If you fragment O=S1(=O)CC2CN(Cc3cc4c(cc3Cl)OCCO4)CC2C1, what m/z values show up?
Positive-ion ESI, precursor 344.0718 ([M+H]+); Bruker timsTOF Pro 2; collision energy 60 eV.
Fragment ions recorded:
strong (>30%): 157.006 183.022
medium (5-30%): 75.024 91.055 111.000 127.032 138.996 155.027 165.012
weak (<5%): 74.016 101.040 102.047 120.058 129.011
